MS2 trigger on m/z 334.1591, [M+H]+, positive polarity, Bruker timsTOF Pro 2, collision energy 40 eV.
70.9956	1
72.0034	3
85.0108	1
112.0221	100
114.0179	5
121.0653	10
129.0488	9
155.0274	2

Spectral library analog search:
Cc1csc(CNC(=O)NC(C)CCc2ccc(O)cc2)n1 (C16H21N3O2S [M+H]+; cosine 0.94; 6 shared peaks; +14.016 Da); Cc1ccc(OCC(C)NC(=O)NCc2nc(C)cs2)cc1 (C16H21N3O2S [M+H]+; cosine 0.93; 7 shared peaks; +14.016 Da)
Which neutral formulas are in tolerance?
C12H26F2NO5P (+0.5 ppm), C17H23N3O2S (+2.2 ppm), C10H20FN9OS (+6.8 ppm), C22H23NS (-9.9 ppm); 47 CHNOPSFCl formulas within 10 ppm
What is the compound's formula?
C17H23N3O2S
Calculated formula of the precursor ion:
C17H24N3O2S+
Key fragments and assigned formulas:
129.0488 C5H9N2S+, 121.0653 C8H9O+, 112.0221 C5H6NS+
Identify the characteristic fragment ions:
121.0653 = methoxybenzyl
Compound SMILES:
COc1ccc(CCC(C)NC(=O)NCc2nc(C)cs2)cc1
